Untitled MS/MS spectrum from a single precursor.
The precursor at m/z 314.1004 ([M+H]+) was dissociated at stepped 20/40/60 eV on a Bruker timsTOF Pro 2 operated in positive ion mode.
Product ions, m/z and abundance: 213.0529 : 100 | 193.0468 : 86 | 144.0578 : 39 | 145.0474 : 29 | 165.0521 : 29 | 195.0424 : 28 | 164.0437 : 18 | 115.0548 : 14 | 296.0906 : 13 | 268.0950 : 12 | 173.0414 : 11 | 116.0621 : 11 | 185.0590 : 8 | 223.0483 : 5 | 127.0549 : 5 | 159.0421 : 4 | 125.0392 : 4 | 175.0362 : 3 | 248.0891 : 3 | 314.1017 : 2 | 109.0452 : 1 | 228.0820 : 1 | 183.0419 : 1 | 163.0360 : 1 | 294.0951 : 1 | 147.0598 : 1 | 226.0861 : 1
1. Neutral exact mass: 313.0926
2. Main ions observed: 296.0906 C15H13F3NO2+, 213.0529 C11H8F3O+, 195.0424 C11H6F3+, 164.0437 C10H6F2+, 115.0548 C9H7+
3. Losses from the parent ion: H2O (water) to 296.0906
4. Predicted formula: C15H14F3NO3
5. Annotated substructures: carboxylic acid, amide, benzene ring, trifluoromethyl
6. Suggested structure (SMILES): FC(F)(F)c1ccccc1C1CC1C(=O)NC1(C(=O)O)CC1
